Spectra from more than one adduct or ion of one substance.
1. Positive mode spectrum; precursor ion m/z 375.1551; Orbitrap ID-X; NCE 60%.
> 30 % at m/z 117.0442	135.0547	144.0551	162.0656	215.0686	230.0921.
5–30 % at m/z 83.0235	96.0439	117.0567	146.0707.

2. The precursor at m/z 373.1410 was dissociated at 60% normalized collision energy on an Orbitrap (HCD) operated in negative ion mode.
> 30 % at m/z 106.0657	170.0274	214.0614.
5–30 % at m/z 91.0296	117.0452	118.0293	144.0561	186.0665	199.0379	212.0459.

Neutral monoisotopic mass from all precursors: 374.1478 from 375.1551 as [M+H]+; 374.1483 from 373.1410 as [M-H]-.
{"formula": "C20H18N6O2", "fragments": "from the [M-H]- precursor, 214.0614 C11H8N3O2-; 212.0459 C11H6N3O2-; 186.0665 C10H8N3O-; 144.0561 C8H6N3-; 91.0296 C5H3N2-", "smiles": "C(=O)(Nc1cc(-c2cccc(OC)c2)nn1C)c1cccc(-n2cccn2)n1"}
